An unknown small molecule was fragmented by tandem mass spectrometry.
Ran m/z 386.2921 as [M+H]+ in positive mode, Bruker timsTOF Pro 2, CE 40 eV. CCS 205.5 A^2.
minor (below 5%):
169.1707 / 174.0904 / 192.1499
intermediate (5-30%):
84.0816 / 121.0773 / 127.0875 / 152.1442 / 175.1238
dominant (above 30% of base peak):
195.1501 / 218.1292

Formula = C22H35N5O
Smiles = Cc1ccc(N2CCC(NC(=O)NC3CCN(C4CCCC4)CC3)CC2)nc1
Name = 1-(1-cyclopentylpiperidin-4-yl)-3-[1-(5-methylpyridin-2-yl)piperidin-4-yl]urea
